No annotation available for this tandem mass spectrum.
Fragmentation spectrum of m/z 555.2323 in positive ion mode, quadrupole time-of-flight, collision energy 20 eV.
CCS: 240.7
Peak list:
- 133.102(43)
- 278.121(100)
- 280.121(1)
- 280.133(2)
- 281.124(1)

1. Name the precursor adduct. [2M+H]+
2. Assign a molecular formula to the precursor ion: C30H39N2O4S2+
3. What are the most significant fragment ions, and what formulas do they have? 278.121 C15H20NO2S+, 133.102 C10H13+
4. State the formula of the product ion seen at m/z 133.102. C10H13+
5. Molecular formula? C15H19NO2S
6. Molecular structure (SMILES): Cc1cc(CS(=O)Cc2ccc(C(C)C)cc2)no1
7. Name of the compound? 5-methyl-3-({[4-(propan-2-yl)phenyl]methanesulfinyl}methyl)-1,2-oxazole
